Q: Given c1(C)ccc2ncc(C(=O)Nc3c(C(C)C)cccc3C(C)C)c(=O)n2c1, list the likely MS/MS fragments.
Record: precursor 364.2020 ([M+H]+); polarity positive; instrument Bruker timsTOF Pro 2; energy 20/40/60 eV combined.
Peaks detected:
```
moz=92.051, ab=32
moz=119.061, ab=18, annotation=C7H7N2+
moz=187.051, ab=100, annotation=C10H7N2O2+
moz=346.192, ab=3, annotation=C22H24N3O+
moz=364.203, ab=10, annotation=C22H26N3O2+
```
Collision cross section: 192.5
